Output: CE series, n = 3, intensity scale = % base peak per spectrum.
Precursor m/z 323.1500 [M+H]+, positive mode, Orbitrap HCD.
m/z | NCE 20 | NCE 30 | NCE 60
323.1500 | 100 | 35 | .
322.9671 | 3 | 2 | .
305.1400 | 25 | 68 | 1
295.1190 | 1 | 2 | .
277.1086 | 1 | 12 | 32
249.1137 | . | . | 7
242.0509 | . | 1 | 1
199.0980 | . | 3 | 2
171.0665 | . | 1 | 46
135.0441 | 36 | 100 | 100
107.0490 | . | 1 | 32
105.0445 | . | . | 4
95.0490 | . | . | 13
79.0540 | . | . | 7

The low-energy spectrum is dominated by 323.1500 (C18H19N4O2+), the high-energy spectrum by 135.0441 (C8H7O2+).
1. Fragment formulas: 305.1400 C18H17N4O+, 277.1086 C16H13N4O+, 171.0665 C9H7N4+, 135.0441 C8H7O2+, 107.0490 C7H7O+, 95.0490 C6H7O+
2. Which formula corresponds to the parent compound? C18H18N4O2
3. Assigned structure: COc1ccccc1C(=O)Nc1cccn2nc(C3CCC3)nc12
4. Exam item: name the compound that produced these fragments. N-{2-CYCLOBUTYL-[1,2,4]TRIAZOLO[1,5-A]PYRIDIN-8-YL}-2-METHOXYBENZAMIDE
